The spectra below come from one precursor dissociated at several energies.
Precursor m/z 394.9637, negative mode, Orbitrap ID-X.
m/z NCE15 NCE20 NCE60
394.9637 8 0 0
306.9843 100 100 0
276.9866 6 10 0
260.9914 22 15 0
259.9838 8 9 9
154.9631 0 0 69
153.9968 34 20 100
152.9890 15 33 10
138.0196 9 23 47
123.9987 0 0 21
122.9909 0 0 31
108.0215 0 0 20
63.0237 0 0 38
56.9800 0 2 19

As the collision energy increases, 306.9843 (C12H7N2O4S2-) gives way to 153.9968 (C6H4NO2S-) as the dominant ion.
Ion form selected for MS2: [M-H]-. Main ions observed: 306.9843 C12H7N2O4S2-; 154.9631 C6H3OS2-; 153.9968 C6H4NO2S-; 152.9890 C6H3NO2S-; 138.0196 C6H4NO3-; 123.9987 C6H4OS-; 122.9909 C6H3OS-. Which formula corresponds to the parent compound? C14H8N2O8S2. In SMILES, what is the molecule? O=C(O)c1cc(SSc2ccc([N+](=O)[O-])c(C(=O)O)c2)ccc1[N+](=O)[O-].
